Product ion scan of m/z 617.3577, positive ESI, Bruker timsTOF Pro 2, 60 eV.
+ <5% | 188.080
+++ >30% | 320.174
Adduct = [2M+Na]+
Formula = C18H23N3O
Fragments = 320.174 C18H23N3NaO+
Name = N-methyl-N-(2-methyl-1-phenylpropyl)-5H,6H,7H-pyrrolo[1,2-a]imidazole-2-carboxamide
Smiles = c1cccc(C(C(C)C)N(C)C(=O)c2cn3c(n2)CCC3)c1
